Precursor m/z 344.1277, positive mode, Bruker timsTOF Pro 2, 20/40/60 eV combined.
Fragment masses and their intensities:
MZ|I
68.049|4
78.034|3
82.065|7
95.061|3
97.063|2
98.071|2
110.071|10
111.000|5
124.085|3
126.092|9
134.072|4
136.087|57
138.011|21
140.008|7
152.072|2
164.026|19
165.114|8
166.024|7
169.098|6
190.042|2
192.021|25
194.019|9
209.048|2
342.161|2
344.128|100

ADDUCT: [M+H]+
NEUTRAL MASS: 343.1200
PRECURSOR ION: C17H19ClN5O+
FRAGMENTS: 192.021 C10H7ClNO+; 165.114 C8H13N4+; 164.026 C9H7ClN+; 136.087 C7H10N3+; 111.000 C6H4Cl+; 110.071 C5H8N3+; 82.065 C5H8N+; 68.049 C4H6N+
FORMULA: C17H18ClN5O
RDBE: 11
GROUPS: secondary amine, benzene ring, aryl chloride
SMILES: Cc1nc2n(n1)CC(NCc1cc(-c3ccc(Cl)cc3)no1)CC2
NAME: N-{[3-(4-chlorophenyl)-1,2-oxazol-5-yl]methyl}-2-methyl-5H,6H,7H,8H-[1,2,4]triazolo[1,5-a]pyridin-6-amine
